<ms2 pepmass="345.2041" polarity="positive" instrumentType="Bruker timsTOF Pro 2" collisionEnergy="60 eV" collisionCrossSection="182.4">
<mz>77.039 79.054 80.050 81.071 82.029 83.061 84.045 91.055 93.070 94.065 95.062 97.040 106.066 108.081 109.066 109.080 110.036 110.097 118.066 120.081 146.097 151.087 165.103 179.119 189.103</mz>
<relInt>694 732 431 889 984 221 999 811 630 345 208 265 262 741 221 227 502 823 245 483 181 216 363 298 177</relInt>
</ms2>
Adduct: [M+H]+
Candidate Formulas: C17H24N6O2 (+2.2 ppm), C13H29FN2O7 (+2.7 ppm), C12H25ClN10 (+4.7 ppm), C14H30F2N2O3S (+6.7 ppm), C18H29FO5 (-8.9 ppm); 38 CHNOPSFCl formulas within 10 ppm
Formula: C17H24N6O2
Fragments: 110.097 C7H12N+; 110.036 C4H4N3O+; 108.081 C7H10N+; 93.070 C7H9+; 91.055 C7H7+; 82.029 C4H4NO+; 81.071 C6H9+; 79.054 C6H7+
Rdbe: 9
Smiles: CCc1nnc(C23CCCC2CN(C(=O)c2c(C)nnn2CC)C3)o1
